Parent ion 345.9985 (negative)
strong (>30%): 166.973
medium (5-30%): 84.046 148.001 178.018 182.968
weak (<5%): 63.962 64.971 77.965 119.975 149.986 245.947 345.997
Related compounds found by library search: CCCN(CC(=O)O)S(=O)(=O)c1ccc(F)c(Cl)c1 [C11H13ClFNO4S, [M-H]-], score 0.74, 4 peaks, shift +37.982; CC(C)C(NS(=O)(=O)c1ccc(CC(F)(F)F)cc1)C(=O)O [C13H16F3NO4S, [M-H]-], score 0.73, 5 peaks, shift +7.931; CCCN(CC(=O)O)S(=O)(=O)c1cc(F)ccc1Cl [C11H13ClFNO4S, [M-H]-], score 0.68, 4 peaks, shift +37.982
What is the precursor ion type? [M-H]-
Neutral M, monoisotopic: 347.0053
Formulas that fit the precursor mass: C9H2ClF4N9 (0.0 ppm), C13H14ClNO4S2 (+1.4 ppm), C11H10F5NO2S2 (-4.4 ppm), C16H5ClF3N3O (-4.5 ppm), C16H8Cl2FN3O (+8.4 ppm); 111 CHNOPSFCl formulas within 10 ppm
Formula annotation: C13H14ClNO4S2
Note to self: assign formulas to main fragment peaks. 245.947 C8H5ClNO2S2-, 178.018 C5H8NO4S-, 166.973 C8H4ClS-, 119.975 C2H2NO3S-, 84.046 C4H6NO-, 64.971 HO2S-
The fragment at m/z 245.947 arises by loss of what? C5H8O2
Elucidated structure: O=S(=O)(NC1(CO)CCOC1)c1sc2ccccc2c1Cl
MS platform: Bruker timsTOF Pro 2
Which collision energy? 40 eV
CCS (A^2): 170.9
